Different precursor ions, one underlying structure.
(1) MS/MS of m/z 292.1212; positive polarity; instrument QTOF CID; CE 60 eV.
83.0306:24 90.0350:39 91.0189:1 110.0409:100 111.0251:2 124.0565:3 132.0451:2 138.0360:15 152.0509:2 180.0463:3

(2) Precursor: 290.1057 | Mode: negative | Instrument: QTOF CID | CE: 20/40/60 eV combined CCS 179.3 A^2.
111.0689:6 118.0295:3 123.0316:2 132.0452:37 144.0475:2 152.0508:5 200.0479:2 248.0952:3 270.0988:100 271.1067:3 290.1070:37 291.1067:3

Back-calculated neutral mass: 291.1139 from 292.1212 as [M+H]+; 291.1130 from 290.1057 as [M-H]-.
formula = C13H14FN5O2
fragments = from the [M+H]+ precursor, 138.0360 C7H5FNO+, 110.0409 C6H5FN+
smiles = CC(=O)Nc1cc(C(=O)Nc2nc(C)nn2C)ccc1F
